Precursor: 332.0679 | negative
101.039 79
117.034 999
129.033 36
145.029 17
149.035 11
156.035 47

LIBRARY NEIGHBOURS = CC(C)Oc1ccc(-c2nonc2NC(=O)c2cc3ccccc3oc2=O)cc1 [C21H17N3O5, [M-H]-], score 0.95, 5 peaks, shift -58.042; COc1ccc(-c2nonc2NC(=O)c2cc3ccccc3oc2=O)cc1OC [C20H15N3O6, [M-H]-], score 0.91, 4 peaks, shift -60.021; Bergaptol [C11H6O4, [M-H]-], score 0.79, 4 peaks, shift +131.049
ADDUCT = [M-H]-
FORMULA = C18H11N3O4
RDBE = 15
SMILES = O=C(Nc1nonc1-c1ccccc1)c1cc2ccccc2oc1=O
NAME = 2-oxo-N-(4-phenyl-1,2,5-oxadiazol-3-yl)-2H-chromene-3-carboxamide
INSTRUMENT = Bruker timsTOF Pro 2
COLLISION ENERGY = 60 eV
CCS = 177.0
